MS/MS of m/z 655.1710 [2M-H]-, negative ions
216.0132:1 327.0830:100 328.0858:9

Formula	C14H17FN2O4S
Smiles	Cc1noc(C)c1CC(C)NS(=O)(=O)c1cc(O)cc(F)c1
Instrument	Bruker timsTOF Pro 2
Collision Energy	40 eV
Ccs	237.7
